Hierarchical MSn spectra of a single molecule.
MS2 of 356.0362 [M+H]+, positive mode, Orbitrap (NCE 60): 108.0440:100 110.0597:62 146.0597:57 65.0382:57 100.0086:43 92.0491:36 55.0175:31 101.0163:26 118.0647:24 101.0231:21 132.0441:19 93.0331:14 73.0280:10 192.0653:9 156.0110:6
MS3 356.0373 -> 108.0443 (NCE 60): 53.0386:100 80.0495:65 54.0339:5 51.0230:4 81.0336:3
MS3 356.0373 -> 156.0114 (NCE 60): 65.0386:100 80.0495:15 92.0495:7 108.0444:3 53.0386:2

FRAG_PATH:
C13H14N3O5S2+ -(C7H8N2O3S)-> C6H6NO2S+
Top-ranked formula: C13H13N3O5S2. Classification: Benzenesulfonamides. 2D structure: O=C(O)CCC(=O)Nc1ccc(S(=O)(=O)Nc2nccs2)cc1. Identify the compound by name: succinylsulfathiazole.
